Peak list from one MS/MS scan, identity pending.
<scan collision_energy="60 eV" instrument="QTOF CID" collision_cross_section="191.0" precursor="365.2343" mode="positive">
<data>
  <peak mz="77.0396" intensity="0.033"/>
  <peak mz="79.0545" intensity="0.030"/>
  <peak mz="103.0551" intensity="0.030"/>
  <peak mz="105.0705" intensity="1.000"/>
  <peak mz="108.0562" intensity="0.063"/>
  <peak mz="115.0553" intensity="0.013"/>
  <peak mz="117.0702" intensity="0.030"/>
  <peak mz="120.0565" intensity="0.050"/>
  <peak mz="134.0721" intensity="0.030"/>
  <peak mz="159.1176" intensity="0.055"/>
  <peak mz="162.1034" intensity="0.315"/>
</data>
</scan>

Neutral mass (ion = [M+H]+): 365.2343 - 1.0073 = 364.2270 Da.
Of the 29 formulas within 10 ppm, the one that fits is C22H28N4O (+2.0 ppm, RDBE 11).
Going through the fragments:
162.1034 C9H12N3+, loss of C13H17NO
159.1176 C12H15+, loss of C10H14N4O
120.0565 C6H6N3+, loss of C16H23NO
108.0562 C5H6N3+, loss of C17H23NO
105.0705 C8H9+, loss of C14H20N4O
Cleavage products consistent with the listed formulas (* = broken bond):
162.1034 *CC1CCCN1c1cccnn1
159.1176 *C1(c2ccccc2C)CCCC1
120.0565 *CCN(*)c1cccnn1
108.0562 *CN(*)c1cccnn1
The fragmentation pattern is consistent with Cc1ccccc1C1(C(=O)NCC2CCCN2c2cccnn2)CCCC1, formula C22H28N4O.
